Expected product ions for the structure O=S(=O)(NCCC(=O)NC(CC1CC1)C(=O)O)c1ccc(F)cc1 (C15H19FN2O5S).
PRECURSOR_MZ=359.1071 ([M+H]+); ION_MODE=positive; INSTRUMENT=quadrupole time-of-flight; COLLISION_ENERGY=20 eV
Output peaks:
Small (up to 5%) | 113.0599 [C6H9O2+]
Medium (5 to 30%) | 158.9917 [C6H4FO2S+],230.0290 [C9H9FNO3S+],359.1087 [C15H20FN2O5S+]
Large (over 30%) | 84.0818 [C5H10N+],130.0873 [C6H12NO2+],188.0186 [C7H7FNO2S+],313.1026 [C14H18FN2O3S+]
Collision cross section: 180.9
